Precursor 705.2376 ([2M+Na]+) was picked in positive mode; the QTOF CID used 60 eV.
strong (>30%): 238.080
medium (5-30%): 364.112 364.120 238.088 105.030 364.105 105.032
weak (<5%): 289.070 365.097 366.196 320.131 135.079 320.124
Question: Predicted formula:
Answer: C17H18F3NO3
Question: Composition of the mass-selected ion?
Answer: C34H36F6N2NaO6+
Question: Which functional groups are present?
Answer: carboxylic acid; amide; benzene ring; pyrrolidine; trifluoromethyl
Question: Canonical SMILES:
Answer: O=C(O)C1(C(=O)N2CCC(c3ccccc3C(F)(F)F)C2)CCC1
